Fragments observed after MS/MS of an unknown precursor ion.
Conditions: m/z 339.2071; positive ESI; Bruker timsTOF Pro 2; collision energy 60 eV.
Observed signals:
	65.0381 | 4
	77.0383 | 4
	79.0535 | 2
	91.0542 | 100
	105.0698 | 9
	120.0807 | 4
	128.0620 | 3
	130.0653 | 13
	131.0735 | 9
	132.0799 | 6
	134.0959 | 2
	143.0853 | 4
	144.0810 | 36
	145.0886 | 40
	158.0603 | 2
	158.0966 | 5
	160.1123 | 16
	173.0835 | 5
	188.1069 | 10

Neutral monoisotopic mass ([M+H]+): 339.2071 - 1.0073 = 338.1998 Da
formula_candidates=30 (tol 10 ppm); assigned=C21H26N2O2; error=+1.2 ppm; rdbe=10
Fragment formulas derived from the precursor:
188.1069 C12H14NO+, loss of C9H13NO
160.1123 C11H14N+, loss of C10H13NO2
145.0886 C10H11N+, loss of C11H16NO2
144.0810 C10H10N+, loss of C11H17NO2
131.0735 C9H9N+, loss of C12H18NO2
130.0653 C9H8N+, loss of C12H19NO2
91.0542 C7H7+, loss of C14H20N2O2; benzyl/tropylium
The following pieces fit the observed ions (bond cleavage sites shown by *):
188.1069 *CC1CN(Cc2ccccc2)CCO1
145.0886 *CCN(C*)Cc1ccccc1
144.0810 *CCN(C*)Cc1ccccc1
91.0542 *Cc1ccccc1
Conclusion: 2-(4-benzylmorpholin-2-yl)-N-(3,5-dimethylphenyl)acetamide, C21H26N2O2, C(c1ccccc1)N1CCOC(CC(=O)Nc2cc(C)cc(C)c2)C1.
